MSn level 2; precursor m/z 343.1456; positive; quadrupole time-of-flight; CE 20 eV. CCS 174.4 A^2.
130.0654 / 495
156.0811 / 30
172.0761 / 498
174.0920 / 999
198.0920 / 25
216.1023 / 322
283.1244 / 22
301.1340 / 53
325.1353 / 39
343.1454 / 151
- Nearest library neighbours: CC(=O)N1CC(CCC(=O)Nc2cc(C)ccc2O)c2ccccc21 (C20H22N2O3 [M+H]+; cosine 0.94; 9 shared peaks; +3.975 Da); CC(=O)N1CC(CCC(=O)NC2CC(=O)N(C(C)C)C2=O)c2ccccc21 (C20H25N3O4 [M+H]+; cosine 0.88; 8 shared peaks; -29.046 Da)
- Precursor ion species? [M+H]+
- Molecular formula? C19H19FN2O3
- Looking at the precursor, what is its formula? C19H20FN2O3+
- Product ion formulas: 216.1023 C13H14NO2+; 172.0761 C11H10NO+; 130.0654 C9H8N+
- Title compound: 3-(1-acetyl-2,3-dihydro-1H-indol-3-yl)-N-(5-fluoro-2-hydroxyphenyl)propanamide
- Structure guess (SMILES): CC(=O)N1CC(CCC(=O)Nc2cc(F)ccc2O)c2ccccc21
